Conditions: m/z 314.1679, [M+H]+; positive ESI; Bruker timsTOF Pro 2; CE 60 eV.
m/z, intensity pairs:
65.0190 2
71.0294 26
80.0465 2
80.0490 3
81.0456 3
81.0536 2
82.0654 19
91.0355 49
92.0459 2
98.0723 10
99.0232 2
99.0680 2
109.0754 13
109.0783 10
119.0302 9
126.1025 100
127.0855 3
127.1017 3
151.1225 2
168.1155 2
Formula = C15H21F2N3O2
Smiles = C1(c2noc(C(C)C)n2)CCN(C(=O)C2CC2C(F)F)CC1
